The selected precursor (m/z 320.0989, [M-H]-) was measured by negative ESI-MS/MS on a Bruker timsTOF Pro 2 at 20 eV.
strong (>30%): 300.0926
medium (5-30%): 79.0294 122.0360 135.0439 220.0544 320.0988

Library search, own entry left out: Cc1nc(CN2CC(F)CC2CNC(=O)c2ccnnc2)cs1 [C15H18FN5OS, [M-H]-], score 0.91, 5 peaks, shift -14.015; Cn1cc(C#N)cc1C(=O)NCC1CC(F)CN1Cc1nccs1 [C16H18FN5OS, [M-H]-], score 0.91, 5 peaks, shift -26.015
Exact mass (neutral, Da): 321.1060
MolecularFormula: C14H16FN5OS
Key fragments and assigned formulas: 300.0926 C14H14N5OS-; 220.0544 C10H10N3OS-; 135.0439 C6H5N3O-; 122.0360 C5H4N3O-; 79.0294 C4H3N2-
Best-matching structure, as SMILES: O=C(NCC1CC(F)CN1Cc1nccs1)c1ccnnc1
